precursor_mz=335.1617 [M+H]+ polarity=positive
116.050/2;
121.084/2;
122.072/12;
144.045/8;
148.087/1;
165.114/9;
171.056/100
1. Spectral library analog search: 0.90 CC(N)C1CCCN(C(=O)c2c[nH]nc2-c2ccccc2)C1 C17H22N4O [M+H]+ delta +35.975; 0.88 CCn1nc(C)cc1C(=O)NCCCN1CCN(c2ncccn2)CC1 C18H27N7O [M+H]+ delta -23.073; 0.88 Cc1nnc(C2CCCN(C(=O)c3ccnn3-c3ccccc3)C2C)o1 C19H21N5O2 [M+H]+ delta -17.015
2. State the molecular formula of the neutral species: C18H18N6O
3. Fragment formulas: 171.056 C10H7N2O+; 165.114 C8H13N4+; 122.072 C6H8N3+
4. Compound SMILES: O=C(c1c[nH]nc1-c1ccccc1)N1CCN(c2cnccn2)CC1
5. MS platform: Bruker timsTOF Pro 2
6. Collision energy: 40 eV
7. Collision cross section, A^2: 170.3
